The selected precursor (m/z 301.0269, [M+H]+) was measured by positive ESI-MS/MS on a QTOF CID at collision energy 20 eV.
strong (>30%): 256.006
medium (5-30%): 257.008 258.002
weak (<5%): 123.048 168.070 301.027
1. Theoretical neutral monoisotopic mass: 300.0192
2. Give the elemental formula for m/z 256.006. C8H6F4NO2S+
3. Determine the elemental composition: C9H8F4N2O3S
4. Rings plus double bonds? 5
5. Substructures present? amide, sulfone, aniline nitrogen, benzene ring, trifluoromethyl, aryl fluoride
6. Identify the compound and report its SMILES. NC(=O)CNc1ccc(F)cc1S(=O)(=O)C(F)(F)F
